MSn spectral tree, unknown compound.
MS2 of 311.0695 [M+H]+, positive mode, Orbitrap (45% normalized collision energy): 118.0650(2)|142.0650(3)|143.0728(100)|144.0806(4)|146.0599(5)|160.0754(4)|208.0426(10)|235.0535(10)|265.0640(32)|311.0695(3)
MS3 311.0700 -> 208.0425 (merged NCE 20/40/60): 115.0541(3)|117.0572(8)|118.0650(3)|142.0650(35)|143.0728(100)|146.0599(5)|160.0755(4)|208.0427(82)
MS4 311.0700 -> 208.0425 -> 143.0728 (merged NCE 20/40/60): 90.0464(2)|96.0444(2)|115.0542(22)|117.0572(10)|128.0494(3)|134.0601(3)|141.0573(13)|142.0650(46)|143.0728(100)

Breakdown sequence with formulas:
C13H15N2O5S+ -(C3H5NO3)-> C10H10NO2S+ -(HO2S)-> C10H9N+
{"formula": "C13H14N2O5S", "smiles": "Cc1ccc(S(=O)(=O)NCC(O)C(=O)O)c2cccnc12"}
